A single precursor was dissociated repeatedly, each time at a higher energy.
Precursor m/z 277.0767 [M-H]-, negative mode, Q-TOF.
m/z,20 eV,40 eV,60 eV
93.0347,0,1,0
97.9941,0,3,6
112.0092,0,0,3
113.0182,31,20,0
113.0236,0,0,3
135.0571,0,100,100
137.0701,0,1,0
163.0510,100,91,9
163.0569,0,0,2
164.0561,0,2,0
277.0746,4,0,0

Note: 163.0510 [C8H7N2O2-] is the top peak at low CE, replaced by 135.0571 [C7H7N2O-] once the energy is high.
What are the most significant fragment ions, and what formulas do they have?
163.0510 C8H7N2O2-; 135.0571 C7H7N2O-; 113.0182 C4H5N2S-
Which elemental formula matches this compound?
C12H14N4O2S
Tentative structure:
Cc1csc(NC(=O)Cc2c(C)nc(C)[nH]c2=O)n1
Proper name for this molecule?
2-(2,4-dimethyl-6-oxo-1,6-dihydropyrimidin-5-yl)-N-(4-methyl-1,3-thiazol-2-yl)acetamide
